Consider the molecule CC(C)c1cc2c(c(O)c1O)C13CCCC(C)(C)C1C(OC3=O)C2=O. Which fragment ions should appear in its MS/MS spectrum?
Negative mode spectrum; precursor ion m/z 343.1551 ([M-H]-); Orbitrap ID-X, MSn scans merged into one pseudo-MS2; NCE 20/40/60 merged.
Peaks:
**+++ (> 30 %)** 343.155 / 299.165 / 243.102 / 216.079
**++ (5–30 %)** 256.110 / 213.056 / 242.095 / 228.079 / 227.071 / 201.056 / 215.071 / 200.048 / 214.063
**+ (≤ 5 %)** 185.061 / 284.141 / 283.133 / 241.087 / 255.102 / 185.024 / 212.048
